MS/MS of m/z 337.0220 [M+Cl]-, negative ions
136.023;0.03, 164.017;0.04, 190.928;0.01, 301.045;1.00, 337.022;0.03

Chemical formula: C15H11FN2O2S. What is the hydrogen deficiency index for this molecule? 11. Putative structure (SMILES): O=C(Cn1c(=O)sc2ccccc21)Nc1cccc(F)c1. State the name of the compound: N-(3-fluorophenyl)-2-(2-oxo-1,3-benzothiazol-3(2H)-yl)acetamide. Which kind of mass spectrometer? Orbitrap ID-X. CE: NCE 15.
